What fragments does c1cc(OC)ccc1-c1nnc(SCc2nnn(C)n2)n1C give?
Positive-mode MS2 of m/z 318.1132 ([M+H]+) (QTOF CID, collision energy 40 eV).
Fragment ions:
+++ [over 30%] | 133.0526	134.0600	222.0702
++ [5 to 30%] | 148.0764	149.0732	158.0608	202.0959	203.0948	207.0470	214.0982	217.1090	220.0547	221.0616	232.0545	246.0699
+ [up to 5%] | 103.0424	113.0179	163.0874	176.0829	204.1002
